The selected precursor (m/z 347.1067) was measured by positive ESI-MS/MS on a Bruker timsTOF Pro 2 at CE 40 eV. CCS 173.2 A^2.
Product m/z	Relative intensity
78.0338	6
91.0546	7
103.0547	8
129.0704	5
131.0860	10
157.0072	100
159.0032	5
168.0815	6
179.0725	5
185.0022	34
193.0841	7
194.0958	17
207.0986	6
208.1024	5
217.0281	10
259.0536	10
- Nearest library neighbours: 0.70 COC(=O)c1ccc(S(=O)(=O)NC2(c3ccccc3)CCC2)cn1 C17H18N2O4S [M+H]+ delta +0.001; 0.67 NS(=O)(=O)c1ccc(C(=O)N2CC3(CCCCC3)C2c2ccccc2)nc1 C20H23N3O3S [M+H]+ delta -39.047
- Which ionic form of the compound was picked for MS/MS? [M+H]+
- Monoisotopic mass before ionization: 346.0987
- Proposed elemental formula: C17H18N2O4S
- Precursor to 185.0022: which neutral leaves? C11H14O
- What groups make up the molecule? ester; methoxy; sulfonamide; benzene ring; pyridine
- What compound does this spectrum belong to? methyl 5-{[(1-phenylcyclopropyl)methyl]sulfamoyl}pyridine-2-carboxylate
- Structure, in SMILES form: c1ccc(C2(CNS(=O)(=O)c3ccc(C(=O)OC)nc3)CC2)cc1
